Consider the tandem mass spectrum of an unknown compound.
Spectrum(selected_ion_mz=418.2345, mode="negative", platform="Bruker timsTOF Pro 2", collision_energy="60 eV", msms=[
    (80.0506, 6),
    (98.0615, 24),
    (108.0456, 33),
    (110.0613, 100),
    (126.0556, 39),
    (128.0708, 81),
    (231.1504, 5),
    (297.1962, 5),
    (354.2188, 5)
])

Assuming [M+HCOO]-, what neutral mass results? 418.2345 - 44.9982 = 373.2363 Da.
27 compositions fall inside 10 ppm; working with C21H31N3O3 (-0.7 ppm; RDBE 8).
The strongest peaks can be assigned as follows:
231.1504 C14H19N2O-, loss of C8H13NO4
128.0708 C6H10NO2-, loss of C16H22N2O3
126.0556 C6H8NO2-, loss of C16H24N2O3
110.0613 C6H8NO-, loss of C16H24N2O4
108.0456 C6H6NO-, loss of C16H26N2O4
98.0615 C5H8NO-, loss of C17H24N2O4
80.0506 C5H6N-, loss of C17H26N2O5
Substructure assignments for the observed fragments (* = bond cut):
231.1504 *NC(=O)C1(C)CCN(Cc2ccccc2)CC1
128.0708 *C1(C(N)=O)CCOCC1
126.0556 *C1(C(N)=O)CCOCC1
110.0613 *NCC1(*)CCOCC1
Everything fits 1-benzyl-N-[(4-carbamoyloxan-4-yl)methyl]-4-methylpiperidine-4-carboxamide, C21H31N3O3, SMILES CC1(C(=O)NCC2(C(N)=O)CCOCC2)CCN(Cc2ccccc2)CC1.
